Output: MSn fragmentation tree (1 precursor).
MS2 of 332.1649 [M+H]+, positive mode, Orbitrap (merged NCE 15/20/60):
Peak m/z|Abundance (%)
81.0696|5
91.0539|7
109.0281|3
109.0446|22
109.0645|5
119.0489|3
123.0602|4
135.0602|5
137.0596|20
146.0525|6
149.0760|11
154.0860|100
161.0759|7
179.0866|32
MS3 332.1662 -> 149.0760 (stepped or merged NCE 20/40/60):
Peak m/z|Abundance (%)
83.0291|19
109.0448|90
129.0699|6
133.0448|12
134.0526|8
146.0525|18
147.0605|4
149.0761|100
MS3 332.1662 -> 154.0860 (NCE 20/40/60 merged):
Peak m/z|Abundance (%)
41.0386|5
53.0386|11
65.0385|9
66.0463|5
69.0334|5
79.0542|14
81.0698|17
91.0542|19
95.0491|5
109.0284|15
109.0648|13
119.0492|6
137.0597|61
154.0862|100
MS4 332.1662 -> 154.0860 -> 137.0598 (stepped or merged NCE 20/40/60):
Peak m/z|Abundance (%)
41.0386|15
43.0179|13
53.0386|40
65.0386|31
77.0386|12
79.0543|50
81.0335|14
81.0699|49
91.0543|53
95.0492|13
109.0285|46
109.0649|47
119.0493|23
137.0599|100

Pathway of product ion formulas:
C19H23FNO3+ -(C9H13NO3)-> C10H10F+
C19H23FNO3+ -(C11H11FO)-> C8H12NO2+ -(H3N)-> C8H9O2+
{"formula": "C19H22FNO3", "smiles": "CC(C)c1ccoc1C(=O)NC1(c2cccc(F)c2)CCOCC1"}
